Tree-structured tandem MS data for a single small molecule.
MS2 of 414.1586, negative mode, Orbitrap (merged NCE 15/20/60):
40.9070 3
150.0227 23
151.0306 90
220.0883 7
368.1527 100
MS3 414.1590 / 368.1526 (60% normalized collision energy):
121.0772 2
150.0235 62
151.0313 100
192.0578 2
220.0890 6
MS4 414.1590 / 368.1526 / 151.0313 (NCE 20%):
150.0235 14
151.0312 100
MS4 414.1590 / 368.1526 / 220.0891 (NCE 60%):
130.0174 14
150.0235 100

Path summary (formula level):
C20H21FN5O4-, minus CH2O2 gives C19H19FN5O2-, minus C12H15N3O gives C7H4FN2O-
C20H21FN5O4-, minus CH2O2 gives C19H19FN5O2-, minus C8H8N2O gives C11H11FN3O-
1. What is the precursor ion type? [M+HCOO]-
2. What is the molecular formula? C19H20FN5O2
3. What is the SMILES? N1(C(=O)c2n[nH]c3c2CCCC3)CCC(Nc2nc3c(F)cccc3o2)C1
